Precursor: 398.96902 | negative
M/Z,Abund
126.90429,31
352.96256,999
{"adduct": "[M+HCOO]-", "formula": "C9H11IN2O5", "neutral_losses": "CH2O2 (formic acid from the adduct) to 352.96256", "class": "Pyrimidine nucleosides / Pyrimidine 2-deoxyribonucleosides", "name": "idoxuridine", "smiles": "O=c1[nH]c(=O)n(C2CC(O)C(CO)O2)cc1I", "instrument": "Orbitrap ID-X", "collision_energy": "NCE 15"}
